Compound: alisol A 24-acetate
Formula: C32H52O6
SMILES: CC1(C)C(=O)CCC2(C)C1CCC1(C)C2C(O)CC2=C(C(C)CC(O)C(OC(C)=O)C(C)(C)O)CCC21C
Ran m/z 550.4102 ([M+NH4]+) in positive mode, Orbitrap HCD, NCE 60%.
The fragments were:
159.1168(65) 147.1168(50) 145.1011(54) 135.1168(51) 133.1010(64) 121.1010(100) 119.0853(66) 109.1010(39) 107.0854(93) 105.0697(44) 95.0853(46) 93.0696(43)
